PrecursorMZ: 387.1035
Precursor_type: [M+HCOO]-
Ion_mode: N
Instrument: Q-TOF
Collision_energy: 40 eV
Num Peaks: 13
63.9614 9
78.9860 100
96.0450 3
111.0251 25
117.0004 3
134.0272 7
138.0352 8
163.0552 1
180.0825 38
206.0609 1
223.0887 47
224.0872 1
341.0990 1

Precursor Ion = C16H20FN2O6S-
Fragments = 223.0887 C11H12FN2O2-; 180.0825 C10H11FNO-; 111.0251 C6H4FO-; 78.9860 CH3O2S-; 63.9614 O2S-
Formula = C15H19FN2O4S
Smiles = O=C(NC1CCS(=O)(=O)C1)NC1CCCOc2ccc(F)cc21
Name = 3-(1,1-dioxo-1lambda6-thiolan-3-yl)-1-(7-fluoro-2,3,4,5-tetrahydro-1-benzoxepin-5-yl)urea
